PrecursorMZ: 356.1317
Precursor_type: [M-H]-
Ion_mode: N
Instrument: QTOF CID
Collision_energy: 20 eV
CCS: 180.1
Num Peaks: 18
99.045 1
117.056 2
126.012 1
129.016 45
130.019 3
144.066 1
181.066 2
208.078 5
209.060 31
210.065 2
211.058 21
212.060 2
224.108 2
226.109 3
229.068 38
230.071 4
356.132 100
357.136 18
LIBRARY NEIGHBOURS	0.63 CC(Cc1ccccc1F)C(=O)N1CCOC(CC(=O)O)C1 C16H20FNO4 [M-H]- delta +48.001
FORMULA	C17H21F2NO5
FRAGMENTS	211.058 C11H9F2O2-, 208.078 C11H11FNO2-, 129.016 C6H3F2O-
GROUPS	carboxylic acid, amide, benzene ring, morpholine, aryl fluoride
SMILES	CC(C)C(Oc1ccc(F)cc1F)C(=O)N1CCOC(CC(=O)O)C1
NAME	2-{4-[2-(2,4-difluorophenoxy)-3-methylbutanoyl]morpholin-2-yl}acetic acid
